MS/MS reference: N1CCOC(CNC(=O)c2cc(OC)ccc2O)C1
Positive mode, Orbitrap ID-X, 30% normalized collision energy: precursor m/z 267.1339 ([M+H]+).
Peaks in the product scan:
strong (>30%): 100.0757 117.1023 151.0391
medium (5-30%): 168.0657 267.1343
weak (<5%): 72.0808 74.0600 88.0757
